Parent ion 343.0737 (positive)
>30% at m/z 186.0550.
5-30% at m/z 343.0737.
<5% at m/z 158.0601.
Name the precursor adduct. [M+H]+
State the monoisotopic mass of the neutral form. 342.0674
So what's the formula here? C17H14N2O4S
MS2 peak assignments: 186.0550 C11H8NO2+; 158.0601 C10H8NO+
Detected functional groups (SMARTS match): ester, amide, methoxy, benzene ring, pyridine, thiophene
Any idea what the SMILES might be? COC(=O)c1sccc1NC(=O)COc1cccc2cccnc12
MS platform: Orbitrap ID-X
Which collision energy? NCE 15
